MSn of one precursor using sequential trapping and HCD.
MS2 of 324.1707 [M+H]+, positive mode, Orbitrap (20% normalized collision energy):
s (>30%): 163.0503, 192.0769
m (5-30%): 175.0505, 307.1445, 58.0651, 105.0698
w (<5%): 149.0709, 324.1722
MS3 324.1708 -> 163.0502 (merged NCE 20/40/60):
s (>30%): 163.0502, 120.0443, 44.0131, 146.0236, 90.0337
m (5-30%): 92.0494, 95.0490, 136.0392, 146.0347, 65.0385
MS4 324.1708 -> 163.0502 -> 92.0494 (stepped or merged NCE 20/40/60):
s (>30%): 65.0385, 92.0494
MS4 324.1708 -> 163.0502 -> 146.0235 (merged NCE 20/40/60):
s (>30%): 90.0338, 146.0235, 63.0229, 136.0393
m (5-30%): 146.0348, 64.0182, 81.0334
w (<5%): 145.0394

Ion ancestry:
C19H22N3O2+ -(C11H15N)-> C8H7N2O2+ -(C2HNO2)-> C6H6N+
C19H22N3O2+ -(C11H15N)-> C8H7N2O2+ -(H3N)-> C8H4NO2+
{"formula": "C19H21N3O2", "smiles": "CC1(C)CN(C(=O)Nc2cccc(C(N)=O)c2)C1c1ccccc1"}
